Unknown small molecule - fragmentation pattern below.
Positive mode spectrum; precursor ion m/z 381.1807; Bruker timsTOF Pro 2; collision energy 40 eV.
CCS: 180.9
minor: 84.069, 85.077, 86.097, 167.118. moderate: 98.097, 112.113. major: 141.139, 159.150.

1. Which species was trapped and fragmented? [M+H]+
2. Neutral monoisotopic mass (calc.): 380.1728
3. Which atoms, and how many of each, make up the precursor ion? C17H26ClN6O2+
4. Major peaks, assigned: 159.150 C8H19N2O+; 141.139 C8H17N2+; 112.113 C7H14N+; 98.097 C6H12N+; 86.097 C5H12N+; 85.077 C4H9N2+
5. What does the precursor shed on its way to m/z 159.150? C9H7ClN4O
6. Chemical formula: C17H25ClN6O2
7. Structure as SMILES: CC(C)(O)CN1CCN(C(=O)NCCc2cnc3c(Cl)cnn3c2)CC1
